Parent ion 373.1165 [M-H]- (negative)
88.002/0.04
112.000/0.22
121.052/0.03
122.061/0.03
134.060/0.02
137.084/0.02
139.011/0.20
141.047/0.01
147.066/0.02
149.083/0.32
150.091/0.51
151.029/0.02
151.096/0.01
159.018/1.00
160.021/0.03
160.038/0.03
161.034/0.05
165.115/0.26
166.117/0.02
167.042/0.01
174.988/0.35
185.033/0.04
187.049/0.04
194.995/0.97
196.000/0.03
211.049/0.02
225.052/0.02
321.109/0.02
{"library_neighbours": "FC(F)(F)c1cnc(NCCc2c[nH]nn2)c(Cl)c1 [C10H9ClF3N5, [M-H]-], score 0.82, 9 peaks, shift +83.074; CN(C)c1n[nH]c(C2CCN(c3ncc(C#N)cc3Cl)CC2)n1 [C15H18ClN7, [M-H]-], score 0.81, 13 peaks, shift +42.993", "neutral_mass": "374.1234", "formula": "C15H18ClF3N6", "fragments": "194.995 C6H3ClF3N2-, 174.988 C6H2ClF2N2-, 159.018 C6H2F3N2-, 150.091 C7H10N4-, 149.083 C7H9N4-", "smiles": "CN(C)c1n[nH]c(C2CCN(c3ncc(C(F)(F)F)cc3Cl)CC2)n1", "instrument": "Bruker timsTOF Pro 2", "collision_energy": "60 eV", "ccs": "189.3"}
